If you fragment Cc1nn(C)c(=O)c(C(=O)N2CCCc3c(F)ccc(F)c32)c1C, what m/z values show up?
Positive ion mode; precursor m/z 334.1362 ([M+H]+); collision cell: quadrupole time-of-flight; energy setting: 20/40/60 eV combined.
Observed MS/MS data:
(80.0502,5%)
(108.0450,8%)
(136.0398,22%) C7H6NO2+
(137.0715,6%) C7H9N2O+
(165.0666,100%) C8H9N2O2+
(183.0770,3%)
(334.1370,6%) C17H18F2N3O2+
Collision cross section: 166.0
